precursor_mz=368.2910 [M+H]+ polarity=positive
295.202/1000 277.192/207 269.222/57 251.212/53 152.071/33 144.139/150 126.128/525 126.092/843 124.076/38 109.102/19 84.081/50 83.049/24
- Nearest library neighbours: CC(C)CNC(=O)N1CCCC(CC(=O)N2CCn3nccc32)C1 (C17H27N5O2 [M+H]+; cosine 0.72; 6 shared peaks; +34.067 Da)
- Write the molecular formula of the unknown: C20H37N3O3
- MS2 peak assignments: 295.202 C16H27N2O3+; 277.192 C16H25N2O2+; 269.222 C15H29N2O2+; 251.212 C15H27N2O+; 144.139 C8H18NO+; 126.128 C8H16N+; 126.092 C7H12NO+; 84.081 C5H10N+
- Propose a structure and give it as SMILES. CCCC1(O)CCN(C(=O)CC2CCCN(C(=O)NCC(C)C)C2)CC1
- Instrument: Bruker timsTOF Pro 2
- Which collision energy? 40 eV
- CCS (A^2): 199.2
